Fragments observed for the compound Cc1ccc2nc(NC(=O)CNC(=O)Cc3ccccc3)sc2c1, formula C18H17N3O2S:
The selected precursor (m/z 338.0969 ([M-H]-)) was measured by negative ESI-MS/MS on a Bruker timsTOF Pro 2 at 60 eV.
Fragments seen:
s > 30 %:
163.0340; 162.0260; 148.0228; 138.0377; 136.0231
